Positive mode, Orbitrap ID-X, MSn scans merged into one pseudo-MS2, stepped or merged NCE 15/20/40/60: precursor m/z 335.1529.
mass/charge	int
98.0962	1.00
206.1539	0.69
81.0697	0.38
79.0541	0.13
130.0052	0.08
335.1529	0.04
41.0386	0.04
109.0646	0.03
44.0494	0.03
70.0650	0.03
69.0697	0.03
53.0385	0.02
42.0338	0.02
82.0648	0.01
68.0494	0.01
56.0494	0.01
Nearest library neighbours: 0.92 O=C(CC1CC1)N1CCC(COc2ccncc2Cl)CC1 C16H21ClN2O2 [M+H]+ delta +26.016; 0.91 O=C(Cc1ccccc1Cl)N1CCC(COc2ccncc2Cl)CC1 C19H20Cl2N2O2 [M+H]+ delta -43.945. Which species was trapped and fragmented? [M+H]+. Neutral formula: C18H23ClN2O2. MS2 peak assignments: 206.1539 C13H20NO+, 130.0052 C5H5ClNO+, 98.0962 C6H12N+, 81.0697 C6H9+, 79.0541 C6H7+. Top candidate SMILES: C(Oc1ccncc1Cl)C1CCN(C(=O)C2CC=CCC2)CC1.
